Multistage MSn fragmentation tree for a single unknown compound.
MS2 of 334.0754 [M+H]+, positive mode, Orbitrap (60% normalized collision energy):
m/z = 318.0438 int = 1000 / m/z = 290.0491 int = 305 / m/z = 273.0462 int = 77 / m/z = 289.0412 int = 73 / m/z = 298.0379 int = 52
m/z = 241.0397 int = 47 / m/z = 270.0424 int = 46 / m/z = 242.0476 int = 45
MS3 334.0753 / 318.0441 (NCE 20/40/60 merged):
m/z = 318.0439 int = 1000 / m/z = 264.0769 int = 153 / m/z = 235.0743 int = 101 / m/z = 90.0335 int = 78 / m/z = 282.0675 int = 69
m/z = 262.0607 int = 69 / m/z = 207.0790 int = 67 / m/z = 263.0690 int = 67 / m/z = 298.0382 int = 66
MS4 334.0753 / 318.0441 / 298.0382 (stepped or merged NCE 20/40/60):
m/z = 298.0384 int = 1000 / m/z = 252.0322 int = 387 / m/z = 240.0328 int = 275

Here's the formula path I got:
C16H14ClFN3O2+, minus CH4 gives C15H10ClFN3O2+, minus FH gives C15H9ClN3O2+
- Anyone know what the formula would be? C16H13ClFN3O2
- What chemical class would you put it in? Organoheterocyclic compounds > Diazanaphthalenes > Benzodiazines
- Elucidated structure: O(C)c1cc2ncnc(Nc3ccc(Cl)cc3F)c2cc1OC
